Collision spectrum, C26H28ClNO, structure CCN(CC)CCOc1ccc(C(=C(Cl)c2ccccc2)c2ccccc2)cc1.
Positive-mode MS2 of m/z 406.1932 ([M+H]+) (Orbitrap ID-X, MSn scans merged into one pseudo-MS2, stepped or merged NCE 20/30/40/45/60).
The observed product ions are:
  44.0494[33] C2H6N+
  58.0648[30] C3H8N+
  72.0805[23] C4H10N+
  86.0960[3] C5H12N+
  100.1118[100] C6H14N+
  178.0774[3] C14H10+
  297.1272[4] C22H17O+
  406.1932[95] C26H29ClNO+
